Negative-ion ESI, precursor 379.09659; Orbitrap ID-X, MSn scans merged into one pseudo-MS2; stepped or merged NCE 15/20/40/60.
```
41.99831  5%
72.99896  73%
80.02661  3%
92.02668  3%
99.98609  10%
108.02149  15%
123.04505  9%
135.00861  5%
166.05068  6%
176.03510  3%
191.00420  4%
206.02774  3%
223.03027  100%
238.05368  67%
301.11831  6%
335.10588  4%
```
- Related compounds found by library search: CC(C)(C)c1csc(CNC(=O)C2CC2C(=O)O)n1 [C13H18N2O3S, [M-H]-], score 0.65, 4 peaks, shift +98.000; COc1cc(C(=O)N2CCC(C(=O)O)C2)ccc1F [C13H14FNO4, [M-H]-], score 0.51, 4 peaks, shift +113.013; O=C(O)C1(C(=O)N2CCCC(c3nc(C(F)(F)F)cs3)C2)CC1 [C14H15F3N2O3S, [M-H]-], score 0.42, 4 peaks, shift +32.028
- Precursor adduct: [M-H]-
- Possible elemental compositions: C20H17ClN4O2 (-0.4 ppm), C17H20N2O6S (-0.9 ppm), C13H22ClFN6S2 (+4.9 ppm); 79 CHNOPSFCl formulas within 5 ppm
- Identify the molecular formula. C17H20N2O6S
- Which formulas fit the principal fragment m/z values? 238.05368 C11H12NO3S-; 123.04505 C7H7O2-; 108.02149 C6H4O2-; 99.98609 C3H2NOS-; 72.99896 C2H3NS-
- What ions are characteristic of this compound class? 41.99831 = cyanate
- What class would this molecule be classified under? Carboxylic acids and derivatives / Amino acids, peptides, and analogues
- Best-matching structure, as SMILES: COc1cccc(OC)c1C(=O)NC1C(=O)N2C1SC(C)(C)C2C(=O)O
- Which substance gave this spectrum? methicillin
- Which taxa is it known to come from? Tanacetum argenteum
